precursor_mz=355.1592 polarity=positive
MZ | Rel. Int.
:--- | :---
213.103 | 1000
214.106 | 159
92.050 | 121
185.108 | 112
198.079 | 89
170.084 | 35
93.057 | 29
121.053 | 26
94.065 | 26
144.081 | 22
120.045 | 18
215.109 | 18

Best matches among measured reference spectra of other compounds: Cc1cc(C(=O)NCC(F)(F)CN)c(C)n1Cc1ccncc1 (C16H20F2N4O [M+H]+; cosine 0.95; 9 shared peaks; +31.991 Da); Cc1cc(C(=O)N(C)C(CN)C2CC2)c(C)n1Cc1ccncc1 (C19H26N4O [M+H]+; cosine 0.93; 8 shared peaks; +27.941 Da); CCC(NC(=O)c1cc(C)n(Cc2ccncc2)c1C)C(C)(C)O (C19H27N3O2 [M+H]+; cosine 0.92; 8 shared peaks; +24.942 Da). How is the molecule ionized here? [M+H]+. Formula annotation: C19H22N4OS. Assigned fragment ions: 213.103 C13H13N2O+, 198.079 C12H10N2O+, 185.108 C12H13N2+, 170.084 C11H10N2+, 92.050 C6H6N+. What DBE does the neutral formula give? 11. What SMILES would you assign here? Cc1nc(CNC(=O)c2cc(C)n(Cc3ccccn3)c2C)sc1C. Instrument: Bruker timsTOF Pro 2. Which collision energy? 40 eV. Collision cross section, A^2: 190.8.
